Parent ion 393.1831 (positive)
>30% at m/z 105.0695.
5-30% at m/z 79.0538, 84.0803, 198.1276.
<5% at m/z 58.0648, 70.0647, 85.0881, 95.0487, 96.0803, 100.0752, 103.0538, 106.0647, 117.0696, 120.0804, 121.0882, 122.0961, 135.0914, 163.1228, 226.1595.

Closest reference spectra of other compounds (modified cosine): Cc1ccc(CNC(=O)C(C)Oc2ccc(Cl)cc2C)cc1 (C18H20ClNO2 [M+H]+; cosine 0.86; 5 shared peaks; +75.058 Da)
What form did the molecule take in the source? [M+H]+
Give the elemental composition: C20H28N2O4S
Precursor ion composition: C20H29N2O4S+
Annotated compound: 4',6'-dimethyl-8-(2-phenylethanesulfonyl)-8-azaspiro[bicyclo[3.2.1]octane-3,2'-morpholin]-5'-one
Suggested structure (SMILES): CC1OC2(CC3CCC(C2)N3S(=O)(=O)CCc2ccccc2)CN(C)C1=O
MS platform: Orbitrap ID-X
Energy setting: 60% (normalized)
